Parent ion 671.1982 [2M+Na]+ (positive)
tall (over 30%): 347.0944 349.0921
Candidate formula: C16H18ClFN2O2
Which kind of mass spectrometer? Bruker timsTOF Pro 2
Which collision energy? 20 eV
CCS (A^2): 237.4
